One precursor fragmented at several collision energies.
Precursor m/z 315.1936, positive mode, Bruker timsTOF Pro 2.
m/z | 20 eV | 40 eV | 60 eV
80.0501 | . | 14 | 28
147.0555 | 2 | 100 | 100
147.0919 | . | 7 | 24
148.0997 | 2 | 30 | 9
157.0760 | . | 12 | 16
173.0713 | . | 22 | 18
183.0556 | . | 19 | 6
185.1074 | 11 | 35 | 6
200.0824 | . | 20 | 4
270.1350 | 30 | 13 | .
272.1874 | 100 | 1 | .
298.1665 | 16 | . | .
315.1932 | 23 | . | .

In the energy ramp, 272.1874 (C15H22N5+) starts as the base peak and 147.0555 (C8H7N2O+) ends as it.
Question: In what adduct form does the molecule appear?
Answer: [M+H]+
Question: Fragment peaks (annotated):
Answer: 298.1665 C16H20N5O+, 272.1874 C15H22N5+, 270.1350 C14H16N5O+, 173.0713 C10H9N2O+, 157.0760 C10H9N2+, 148.0997 C9H12N2+, 147.0919 C9H11N2+, 147.0555 C8H7N2O+
Question: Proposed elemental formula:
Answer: C16H22N6O
Question: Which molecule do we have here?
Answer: 7-({[1-(propan-2-yl)-1H-1,2,3-triazol-4-yl]methyl}amino)-1,2,3,4-tetrahydroquinoline-1-carboxamide
Question: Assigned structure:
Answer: CC(C)n1cc(CNc2ccc3c(c2)N(C(N)=O)CCC3)nn1
